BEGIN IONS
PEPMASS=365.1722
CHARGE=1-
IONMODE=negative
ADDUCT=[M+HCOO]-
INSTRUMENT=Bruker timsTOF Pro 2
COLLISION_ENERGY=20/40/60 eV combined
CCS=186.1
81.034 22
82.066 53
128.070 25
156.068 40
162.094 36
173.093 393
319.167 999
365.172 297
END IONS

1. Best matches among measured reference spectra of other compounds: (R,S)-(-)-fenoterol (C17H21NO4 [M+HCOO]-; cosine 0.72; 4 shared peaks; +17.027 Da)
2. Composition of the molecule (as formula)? C17H24N2O4
3. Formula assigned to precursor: C18H25N2O6-
4. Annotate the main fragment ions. 319.167 C17H23N2O4-, 173.093 C7H13N2O3-, 162.094 C10H12NO-, 156.068 C7H10NO3-, 82.066 C5H8N-
5. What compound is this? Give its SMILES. O=C(NCCc1ccc2c(c1)CCO2)NCC1(CO)CCOC1
